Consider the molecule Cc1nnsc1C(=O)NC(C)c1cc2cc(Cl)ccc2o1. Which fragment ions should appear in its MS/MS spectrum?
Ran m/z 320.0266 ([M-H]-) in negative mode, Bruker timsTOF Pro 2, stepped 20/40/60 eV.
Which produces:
70.9954:100 177.0109:12 220.0167:9 320.0258:4
Collision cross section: 185.3
